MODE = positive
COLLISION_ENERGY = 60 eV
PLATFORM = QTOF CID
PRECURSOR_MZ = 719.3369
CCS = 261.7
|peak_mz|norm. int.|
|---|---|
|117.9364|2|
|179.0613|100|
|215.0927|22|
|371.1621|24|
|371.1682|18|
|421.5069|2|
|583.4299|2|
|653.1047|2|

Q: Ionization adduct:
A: [2M+Na]+
Q: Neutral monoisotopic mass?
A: 348.1732
Q: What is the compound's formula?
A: C16H24N6OS
Q: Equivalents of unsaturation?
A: 8
Q: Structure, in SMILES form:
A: c1nc(C(CC)NC(=O)NC2CCCn3nc(CC)nc32)sc1C
